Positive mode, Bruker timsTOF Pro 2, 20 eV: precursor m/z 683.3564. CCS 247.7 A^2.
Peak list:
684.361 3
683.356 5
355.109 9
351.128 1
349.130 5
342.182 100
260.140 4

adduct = [2M+H]+
neutral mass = 341.1739
formula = C19H23N3O3
smiles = CC1CCN(C(=O)NCc2cccc(C(=O)NCc3ccco3)c2)C1
name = N-[(3-{[(furan-2-yl)methyl]carbamoyl}phenyl)methyl]-3-methylpyrrolidine-1-carboxamide
